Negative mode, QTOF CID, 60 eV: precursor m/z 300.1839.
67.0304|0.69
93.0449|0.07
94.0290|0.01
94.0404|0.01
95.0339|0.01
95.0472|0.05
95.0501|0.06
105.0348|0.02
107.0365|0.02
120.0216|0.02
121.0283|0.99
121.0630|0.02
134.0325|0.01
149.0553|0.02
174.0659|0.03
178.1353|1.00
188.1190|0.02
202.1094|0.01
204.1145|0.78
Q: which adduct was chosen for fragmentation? [M-H]-
Monoisotopic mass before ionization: 301.1903
From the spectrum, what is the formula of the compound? C16H23N5O
What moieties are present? amide; imidazole; pyrazole
Putative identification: N-[3-(cyclohexylmethyl)-1H-pyrazol-5-yl]-2-(1H-imidazol-1-yl)propanamide
Top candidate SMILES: CC(C(=O)Nc1cc(CC2CCCCC2)n[nH]1)n1ccnc1
